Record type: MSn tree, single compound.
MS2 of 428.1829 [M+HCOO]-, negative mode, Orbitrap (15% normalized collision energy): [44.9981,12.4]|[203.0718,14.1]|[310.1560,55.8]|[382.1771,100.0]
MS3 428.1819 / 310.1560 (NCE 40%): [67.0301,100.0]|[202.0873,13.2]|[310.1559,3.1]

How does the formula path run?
C22H26N3O6-, minus C4H6O4 gives C18H20N3O2-
Molecular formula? C21H25N3O4. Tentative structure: CCCc1cc(=O)oc2cc(OC(C)C(=O)NCCCn3ccnc3)ccc12. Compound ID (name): N-[3-(1H-imidazol-1-yl)propyl]-2-[(2-oxo-4-propyl-2H-chromen-7-yl)oxy]propanamide.
